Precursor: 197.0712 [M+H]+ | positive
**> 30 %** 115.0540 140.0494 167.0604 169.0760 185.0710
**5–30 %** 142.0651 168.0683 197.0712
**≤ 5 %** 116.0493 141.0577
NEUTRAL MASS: 196.0637
CANDIDATE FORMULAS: C4H10ClFN6 (-0.1 ppm), C12H8N2O (+1.3 ppm), C9H9FN2O2 (-4.5 ppm)
FORMULA: C12H8N2O
FRAGMENTS: 169.0760 C11H9N2+, 168.0683 C11H8N2+, 167.0604 C11H7N2+
NP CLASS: Alkaloids; Tryptophan alkaloids; Carboline alkaloids
NAME: 9H-pyrido[3,4-b]indole-1-carbaldehyde
SMILES: O=Cc1nccc2c1[nH]c1ccccc12
MAIN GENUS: Picrasma
INSTRUMENT: Orbitrap ID-X
COLLISION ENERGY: NCE 60%
